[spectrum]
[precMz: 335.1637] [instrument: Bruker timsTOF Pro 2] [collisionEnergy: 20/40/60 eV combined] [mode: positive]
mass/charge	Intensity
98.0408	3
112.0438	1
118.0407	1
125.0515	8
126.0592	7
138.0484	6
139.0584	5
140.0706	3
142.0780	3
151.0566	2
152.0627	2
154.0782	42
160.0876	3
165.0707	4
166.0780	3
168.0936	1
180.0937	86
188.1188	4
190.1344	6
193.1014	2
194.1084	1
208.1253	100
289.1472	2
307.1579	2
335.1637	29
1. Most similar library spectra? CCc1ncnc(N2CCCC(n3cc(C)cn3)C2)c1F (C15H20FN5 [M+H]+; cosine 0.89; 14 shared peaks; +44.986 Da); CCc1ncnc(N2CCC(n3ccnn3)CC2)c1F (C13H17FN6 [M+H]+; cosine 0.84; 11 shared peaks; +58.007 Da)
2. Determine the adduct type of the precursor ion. [M+H]+
3. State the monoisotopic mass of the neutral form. 334.1554
4. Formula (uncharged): C15H19FN6O2
5. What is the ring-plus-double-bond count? 9
6. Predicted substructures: ester, methoxy, piperidine, pyrimidine, aryl fluoride
7. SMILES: CCc1ncnc(N2CCCC(n3cc(C(=O)OC)nn3)C2)c1F
8. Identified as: methyl 1-[1-(6-ethyl-5-fluoropyrimidin-4-yl)piperidin-3-yl]-1H-1,2,3-triazole-4-carboxylate
